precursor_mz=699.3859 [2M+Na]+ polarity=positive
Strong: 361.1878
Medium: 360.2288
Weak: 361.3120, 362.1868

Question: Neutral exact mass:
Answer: 338.1994
Question: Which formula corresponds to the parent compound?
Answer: C21H26N2O2
Question: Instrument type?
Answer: Bruker timsTOF Pro 2
Question: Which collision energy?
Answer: 60 eV
Question: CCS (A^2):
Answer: 264.6
